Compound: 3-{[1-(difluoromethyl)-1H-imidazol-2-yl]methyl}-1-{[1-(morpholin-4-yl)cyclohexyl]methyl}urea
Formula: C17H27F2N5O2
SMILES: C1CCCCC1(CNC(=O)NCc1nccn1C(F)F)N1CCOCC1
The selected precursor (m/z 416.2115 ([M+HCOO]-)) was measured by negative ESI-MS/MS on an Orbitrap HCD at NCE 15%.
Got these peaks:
```text
- 44.9976 100%
- 370.2059 85% = C17H26F2N5O2-
- 416.2119 20%
```
